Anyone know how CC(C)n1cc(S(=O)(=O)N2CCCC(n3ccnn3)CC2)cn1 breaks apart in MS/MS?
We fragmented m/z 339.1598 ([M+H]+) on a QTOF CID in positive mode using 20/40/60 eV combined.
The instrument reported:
83.0245 4
96.0811 5
130.9913 61
173.0384 59
202.0651 2
216.0805 12
270.1277 100
Ion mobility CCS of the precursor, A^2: 180.9
